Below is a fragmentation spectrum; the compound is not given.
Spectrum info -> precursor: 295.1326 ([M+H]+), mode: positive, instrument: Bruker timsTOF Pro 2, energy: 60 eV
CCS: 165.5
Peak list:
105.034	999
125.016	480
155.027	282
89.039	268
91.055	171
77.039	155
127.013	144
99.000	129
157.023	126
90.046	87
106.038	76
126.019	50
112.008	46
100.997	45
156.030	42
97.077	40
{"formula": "C14H19ClN4O", "groups": "methoxy; tertiary amine; benzene ring; aryl chloride", "smiles": "C(c1cn(C)nn1)N(CC)Cc1cccc(OC)c1Cl"}
